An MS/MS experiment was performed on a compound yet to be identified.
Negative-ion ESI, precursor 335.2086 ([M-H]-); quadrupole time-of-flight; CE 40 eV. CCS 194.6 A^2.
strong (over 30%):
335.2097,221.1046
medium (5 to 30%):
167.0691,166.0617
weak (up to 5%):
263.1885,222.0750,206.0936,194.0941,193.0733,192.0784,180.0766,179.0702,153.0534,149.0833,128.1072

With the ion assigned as [M-H]-, the free molecule has mass 335.2086 + 1.0073 = 336.2159.
19 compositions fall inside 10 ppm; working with C17H28N4O3 (-0.8 ppm; RDBE 6).
Sub-formulas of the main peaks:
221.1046 C10H13N4O2-, loss of C7H14O
166.0617 C7H8N3O2-, loss of C10H19NO
Substructure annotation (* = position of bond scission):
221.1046 *N1CCC(c2n[nH]c(C(=O)OCC)n2)CC1
The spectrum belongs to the C17H28N4O3 compound CCOC(=O)c1nc(C2CCN(C(=O)C(C)(C)C(C)C)CC2)n[nH]1.
